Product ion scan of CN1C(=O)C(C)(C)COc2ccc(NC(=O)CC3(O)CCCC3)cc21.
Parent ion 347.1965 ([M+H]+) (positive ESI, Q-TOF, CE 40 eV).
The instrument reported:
136.063 = 47, 151.087 = 52, 162.043 = 45, 177.066 = 52, 203.119 = 37, 221.129 = 100, 228.126 = 37, 259.144 = 39
CCS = 197.0
